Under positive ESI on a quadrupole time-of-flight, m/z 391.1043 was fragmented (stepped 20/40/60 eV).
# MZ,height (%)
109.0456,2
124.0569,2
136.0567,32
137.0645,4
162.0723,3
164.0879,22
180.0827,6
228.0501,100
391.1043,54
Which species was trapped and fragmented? [M+H]+. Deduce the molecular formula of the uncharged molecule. C18H16F2N4O2S. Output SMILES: O=S1(=O)CCCN1c1ccc(CNc2ncnc3ccc(F)cc23)cc1F.
